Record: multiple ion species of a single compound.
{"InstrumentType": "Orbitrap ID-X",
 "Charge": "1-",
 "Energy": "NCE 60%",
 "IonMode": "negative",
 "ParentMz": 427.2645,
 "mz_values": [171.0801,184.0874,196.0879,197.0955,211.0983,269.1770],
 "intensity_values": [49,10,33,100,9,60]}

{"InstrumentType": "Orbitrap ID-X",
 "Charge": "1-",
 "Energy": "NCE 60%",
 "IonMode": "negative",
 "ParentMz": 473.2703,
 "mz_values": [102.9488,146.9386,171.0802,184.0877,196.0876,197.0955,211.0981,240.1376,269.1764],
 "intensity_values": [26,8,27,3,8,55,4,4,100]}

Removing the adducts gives 428.2718 from 427.2645 as [M-H]-, 428.2721 from 473.2703 as [M+HCOO]-.
Formula:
C23H36N6S
Key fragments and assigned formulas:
from the [M+HCOO]- precursor, 184.0877 C11H10N3-; 171.0802 C10H9N3-
In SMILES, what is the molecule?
CCN(CC)CCNC(=S)Nc1ccc2nc(N3CCN(CC)CC3)cc(C)c2c1
What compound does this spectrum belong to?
D-I03
